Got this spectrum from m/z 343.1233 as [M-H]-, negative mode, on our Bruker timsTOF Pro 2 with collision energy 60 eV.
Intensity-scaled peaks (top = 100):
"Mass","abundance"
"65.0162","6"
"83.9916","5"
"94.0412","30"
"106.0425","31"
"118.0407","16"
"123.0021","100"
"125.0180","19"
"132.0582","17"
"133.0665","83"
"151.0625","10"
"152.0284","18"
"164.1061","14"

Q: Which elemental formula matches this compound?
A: C17H20N4O2S
Q: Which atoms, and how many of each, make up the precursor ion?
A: C17H19N4O2S-
Q: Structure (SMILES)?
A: CC(Cc1ccc(O)cc1)N(C)C(=O)NCc1cn2ccsc2n1
